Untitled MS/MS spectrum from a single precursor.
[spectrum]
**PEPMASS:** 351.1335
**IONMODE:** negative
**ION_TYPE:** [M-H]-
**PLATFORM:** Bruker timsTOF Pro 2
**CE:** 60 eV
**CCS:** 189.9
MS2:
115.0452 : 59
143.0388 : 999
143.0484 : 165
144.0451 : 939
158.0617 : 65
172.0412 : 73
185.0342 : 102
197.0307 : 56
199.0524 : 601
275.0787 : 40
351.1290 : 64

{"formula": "C18H19F3N2O2", "groups": "amide; benzene ring; pyridine; trifluoromethyl", "smiles": "CN(C(=O)c1c[nH]c(=O)c2ccccc12)C1CCC(C(F)(F)F)CC1"}
